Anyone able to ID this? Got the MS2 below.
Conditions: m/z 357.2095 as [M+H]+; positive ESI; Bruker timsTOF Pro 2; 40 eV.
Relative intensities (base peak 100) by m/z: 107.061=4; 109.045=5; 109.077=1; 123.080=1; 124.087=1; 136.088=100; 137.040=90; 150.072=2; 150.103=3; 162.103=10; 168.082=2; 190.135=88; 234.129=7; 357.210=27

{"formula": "C20H25FN4O", "smiles": "Cc1cc(N2CCC(N(C)C(=O)c3ccc(F)c(C)c3)CC2)nc(C)n1"}
